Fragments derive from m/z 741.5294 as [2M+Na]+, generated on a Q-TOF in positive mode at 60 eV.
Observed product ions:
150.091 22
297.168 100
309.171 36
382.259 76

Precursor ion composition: C40H66N10NaO2+. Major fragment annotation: 297.168 C15H22N4NaO+, 150.091 C9H12NO+. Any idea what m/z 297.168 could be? C15H22N4NaO+. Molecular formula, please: C20H33N5O. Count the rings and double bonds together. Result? 7. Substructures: alcohol; tertiary amine; piperidine; pyrrolidine; pyrimidine. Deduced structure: CN(CC(O)CN1CCC(c2nccc(N3CCCC3)n2)CC1)C1CC1. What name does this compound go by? 1-[cyclopropyl(methyl)amino]-3-{4-[4-(pyrrolidin-1-yl)pyrimidin-2-yl]piperidin-1-yl}propan-2-ol.
